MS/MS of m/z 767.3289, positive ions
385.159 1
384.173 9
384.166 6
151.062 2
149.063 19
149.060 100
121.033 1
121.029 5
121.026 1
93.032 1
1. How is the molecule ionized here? [2M+H]+
2. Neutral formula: C19H21N5O4
3. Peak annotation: 384.166 C19H22N5O4+; 149.060 C9H9O2+; 121.029 C7H5O2+
4. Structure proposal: CCOc1ccc(C(=O)N2CCOCC2c2noc(-c3cnn(C)c3)n2)cc1
5. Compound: 4-(4-ethoxybenzoyl)-3-[5-(1-methyl-1H-pyrazol-4-yl)-1,2,4-oxadiazol-3-yl]morpholine
6. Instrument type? Bruker timsTOF Pro 2
7. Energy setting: 40 eV
8. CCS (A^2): 280.2
